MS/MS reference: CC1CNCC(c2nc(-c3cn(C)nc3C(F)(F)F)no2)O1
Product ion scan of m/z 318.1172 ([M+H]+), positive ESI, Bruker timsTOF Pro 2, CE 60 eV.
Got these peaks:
idx;m/z;Relative intensity
1;70.0649;0.10
2;72.0813;1.00
3;80.0500;0.11
4;82.0655;0.31
5;100.0764;0.40
6;151.0422;0.10
7;156.0380;0.19
8;171.0484;0.73
CCS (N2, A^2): 165.5
